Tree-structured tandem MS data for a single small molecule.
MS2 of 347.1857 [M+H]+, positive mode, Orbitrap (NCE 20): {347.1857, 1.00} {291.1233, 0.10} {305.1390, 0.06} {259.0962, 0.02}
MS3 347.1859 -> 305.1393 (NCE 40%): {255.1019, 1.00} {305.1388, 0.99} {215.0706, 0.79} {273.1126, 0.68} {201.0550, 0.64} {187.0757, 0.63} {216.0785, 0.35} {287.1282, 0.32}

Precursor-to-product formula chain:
C20H27O5+ -(C3H6)-> C17H21O5+
Q: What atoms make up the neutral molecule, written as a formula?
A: C20H26O5
Q: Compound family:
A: Coumarins and derivatives
Q: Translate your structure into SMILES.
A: C=CC(C)(C)c1cc2cc(CC(O)C(C)(C)O)c(OC)cc2oc1=O
Q: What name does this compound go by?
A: Swietenocoumarin I
